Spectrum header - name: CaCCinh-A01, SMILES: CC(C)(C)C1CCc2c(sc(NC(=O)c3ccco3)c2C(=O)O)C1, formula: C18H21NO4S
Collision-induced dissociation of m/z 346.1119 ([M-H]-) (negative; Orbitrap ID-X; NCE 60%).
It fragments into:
(41.003,9%)  (49.008,12%)[C4H-]  (67.018,100%)[C4H3O-]  (111.008,3%)  (123.014,4%)[C6H5NS-]  (124.022,3%)[C6H6NS-]  (149.030,7%)[C8H7NS-]  (150.002,11%)[C7H4NOS-]  (207.108,13%)[C12H17NS-]  (218.027,6%)[C11H8NO2S-]  (302.121,3%)[C17H20NO2S-]
